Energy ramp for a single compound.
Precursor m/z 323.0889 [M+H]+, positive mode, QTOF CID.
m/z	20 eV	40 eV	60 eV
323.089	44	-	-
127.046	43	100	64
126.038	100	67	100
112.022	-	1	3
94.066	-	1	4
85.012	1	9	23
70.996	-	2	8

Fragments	127.046 C6H9NS+; 126.038 C6H8NS+
Formula	C15H18N2O2S2
Smiles	CSCC(=O)Nc1ccc(OCc2sc(C)nc2C)cc1
Name	N-{4-[(2,4-dimethyl-1,3-thiazol-5-yl)methoxy]phenyl}-2-(methylsulfanyl)acetamide
